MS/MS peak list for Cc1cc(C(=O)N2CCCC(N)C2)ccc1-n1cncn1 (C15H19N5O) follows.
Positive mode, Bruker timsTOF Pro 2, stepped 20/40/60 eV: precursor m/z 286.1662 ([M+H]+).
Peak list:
186.0674	100.0% "C10H8N3O+"
269.1403	40.2% "C15H17N4O+"
104.0498	19.2% "C7H6N+"
286.1670	15.3% "C15H20N5O+"
159.0566	11.9%
131.0610	8.1%
132.0449	6.7% "C8H6NO+"
77.0389	6.5% "C6H5+"
158.0720	4.8% "C9H8N3+"
78.0345	3.3% "C5H4N+"
89.0387	2.1% "C7H5+"
